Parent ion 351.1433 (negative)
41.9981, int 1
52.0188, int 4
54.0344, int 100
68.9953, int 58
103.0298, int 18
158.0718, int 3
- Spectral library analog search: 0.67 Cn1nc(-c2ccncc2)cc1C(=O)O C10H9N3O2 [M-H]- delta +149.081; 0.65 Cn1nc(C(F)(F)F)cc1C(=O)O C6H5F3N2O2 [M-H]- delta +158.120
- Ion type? [M-H]-
- Identify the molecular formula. C17H19F3N4O
- Any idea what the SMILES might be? Cn1nc(-c2cccnc2)cc1C(=O)NC1(C(F)(F)F)CCCCC1
- MS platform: Orbitrap ID-X
- CE: NCE 60
